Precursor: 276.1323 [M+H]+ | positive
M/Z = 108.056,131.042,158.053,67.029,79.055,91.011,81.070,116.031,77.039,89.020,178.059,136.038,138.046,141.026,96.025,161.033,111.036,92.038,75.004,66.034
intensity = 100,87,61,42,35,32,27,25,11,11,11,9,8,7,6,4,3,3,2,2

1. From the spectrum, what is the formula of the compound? C12H16F3N3O
2. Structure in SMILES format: Cc1cc(C(F)(F)F)nc(NC2CCC(O)CC2)n1
3. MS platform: Bruker timsTOF Pro 2
4. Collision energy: 60 eV
5. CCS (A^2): 163.9
